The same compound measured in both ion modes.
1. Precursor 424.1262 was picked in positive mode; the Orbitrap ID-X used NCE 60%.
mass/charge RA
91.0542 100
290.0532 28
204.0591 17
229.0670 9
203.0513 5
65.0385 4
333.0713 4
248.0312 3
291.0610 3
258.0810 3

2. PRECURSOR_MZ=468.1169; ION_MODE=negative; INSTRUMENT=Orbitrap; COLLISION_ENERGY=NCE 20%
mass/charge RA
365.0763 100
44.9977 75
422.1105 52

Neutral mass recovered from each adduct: 423.1189 from 424.1262 as [M+H]+, 423.1187 from 468.1169 as [M+HCOO]-.
Write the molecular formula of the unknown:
C21H21N5OS2
Which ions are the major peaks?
from the [M+HCOO]- precursor, 422.1105 C21H20N5OS2-
Any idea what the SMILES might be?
CC(=O)CSc1nnc(-c2sc3nc(C)cc(C)c3c2N)n1Cc1ccccc1
